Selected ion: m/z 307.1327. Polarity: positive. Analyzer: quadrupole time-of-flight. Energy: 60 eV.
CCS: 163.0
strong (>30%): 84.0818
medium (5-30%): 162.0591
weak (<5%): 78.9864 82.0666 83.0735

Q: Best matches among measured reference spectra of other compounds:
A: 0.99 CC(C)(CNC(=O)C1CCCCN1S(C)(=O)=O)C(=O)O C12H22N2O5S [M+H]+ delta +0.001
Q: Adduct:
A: [M+H]+
Q: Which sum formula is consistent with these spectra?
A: C12H22N2O5S
Q: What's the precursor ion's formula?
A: C12H23N2O5S+
Q: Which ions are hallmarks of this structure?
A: 84.0818 = tetrahydropyridinium (piperidine type)
Q: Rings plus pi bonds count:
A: 3
Q: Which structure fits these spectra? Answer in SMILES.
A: CCN(CCC(=O)O)C(=O)C1CCCCN1S(C)(=O)=O
